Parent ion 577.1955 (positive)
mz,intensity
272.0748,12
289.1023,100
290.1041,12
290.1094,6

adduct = [2M+H]+
neutral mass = 288.0944
formula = C12H17FN2O3S
fragments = 272.0748 C12H15FNO3S+
rdbe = 5
groups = methoxy; primary amine; sulfonamide; benzene ring; piperidine; aryl fluoride
smiles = COc1ccc(S(=O)(=O)N2CCCC(N)C2)cc1F
instrument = Bruker timsTOF Pro 2
collision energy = 20 eV
ccs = 235.8
